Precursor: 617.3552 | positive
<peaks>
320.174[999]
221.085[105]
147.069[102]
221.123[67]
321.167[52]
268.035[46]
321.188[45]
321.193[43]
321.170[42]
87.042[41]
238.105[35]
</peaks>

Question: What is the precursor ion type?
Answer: [2M+Na]+
Question: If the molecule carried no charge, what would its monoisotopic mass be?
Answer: 297.1841
Question: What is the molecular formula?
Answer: C18H23N3O
Question: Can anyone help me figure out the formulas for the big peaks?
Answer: 320.174 C18H23N3NaO+
Question: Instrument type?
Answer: Bruker timsTOF Pro 2
Question: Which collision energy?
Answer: 60 eV
Question: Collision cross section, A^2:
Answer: 234.7
